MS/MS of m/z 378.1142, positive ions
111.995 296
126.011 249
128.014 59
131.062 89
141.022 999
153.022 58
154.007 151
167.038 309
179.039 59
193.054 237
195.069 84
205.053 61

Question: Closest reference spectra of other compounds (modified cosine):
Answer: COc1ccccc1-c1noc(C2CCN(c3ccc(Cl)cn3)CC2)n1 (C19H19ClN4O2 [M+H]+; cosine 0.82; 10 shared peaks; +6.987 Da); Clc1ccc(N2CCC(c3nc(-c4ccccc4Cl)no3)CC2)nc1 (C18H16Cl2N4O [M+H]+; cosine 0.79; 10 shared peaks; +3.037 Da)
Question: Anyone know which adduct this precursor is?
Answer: [M+H]+
Question: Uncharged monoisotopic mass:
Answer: 377.1062
Question: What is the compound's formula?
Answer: C19H21Cl2N3O
Question: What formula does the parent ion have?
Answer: C19H22Cl2N3O+
Question: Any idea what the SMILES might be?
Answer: CCN(C(=O)C1CCN(c2ccc(Cl)cn2)CC1)c1ccccc1Cl
Question: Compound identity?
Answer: N-(2-chlorophenyl)-1-(5-chloropyridin-2-yl)-N-ethylpiperidine-4-carboxamide
Question: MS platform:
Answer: Bruker timsTOF Pro 2
Question: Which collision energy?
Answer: 60 eV
Question: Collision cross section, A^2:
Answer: 186.4
